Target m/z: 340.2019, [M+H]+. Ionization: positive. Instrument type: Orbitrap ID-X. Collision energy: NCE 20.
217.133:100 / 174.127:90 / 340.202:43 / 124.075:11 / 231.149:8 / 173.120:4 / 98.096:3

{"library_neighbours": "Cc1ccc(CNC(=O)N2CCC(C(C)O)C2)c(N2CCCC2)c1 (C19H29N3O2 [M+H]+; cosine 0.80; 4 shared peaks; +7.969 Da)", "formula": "C20H25N3O2", "fragments": "217.133 C13H17N2O+; 174.127 C12H16N+; 173.120 C12H15N+; 124.075 C7H10NO+", "groups": "methoxy; aniline nitrogen; urea; benzene ring", "smiles": "COc1ccccc1NC(=O)NCCc1ccc2c(c1)CCCN2C"}
